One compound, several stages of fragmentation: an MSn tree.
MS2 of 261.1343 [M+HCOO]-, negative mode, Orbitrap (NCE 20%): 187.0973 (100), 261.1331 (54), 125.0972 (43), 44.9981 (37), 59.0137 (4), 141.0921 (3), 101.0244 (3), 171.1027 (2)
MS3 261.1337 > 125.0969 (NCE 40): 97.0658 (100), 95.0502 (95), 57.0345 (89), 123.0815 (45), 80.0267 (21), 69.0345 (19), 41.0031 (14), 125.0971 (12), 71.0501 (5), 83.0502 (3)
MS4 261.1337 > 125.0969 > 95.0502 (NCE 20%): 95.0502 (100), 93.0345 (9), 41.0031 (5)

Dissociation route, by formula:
C12H21O6- -(C4H8O5)-> C8H13O- -(C2H6)-> C6H7O-
Which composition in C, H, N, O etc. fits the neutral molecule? C11H20O4. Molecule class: Lipids and lipid-like molecules > Fatty Acyls > Fatty alcohols. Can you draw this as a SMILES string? CCCCCC(O)C1CC(CO)OC1=O. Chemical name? 3-(1-hydroxyhexyl)-5-(hydroxymethyl)oxolan-2-one.
